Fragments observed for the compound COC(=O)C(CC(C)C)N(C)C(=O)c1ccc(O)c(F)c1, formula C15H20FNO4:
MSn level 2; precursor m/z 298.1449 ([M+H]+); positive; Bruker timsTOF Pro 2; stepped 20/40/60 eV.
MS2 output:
peak_mz = [83.030, 100.113, 111.025, 139.020, 160.134, 238.124];
ab = [17, 21, 19, 100, 29, 5];
ion = ["C5H4F+", "C6H14N+", "C6H4FO+", "C7H4FO2+", "C8H18NO2+", "C13H17FNO2+"]
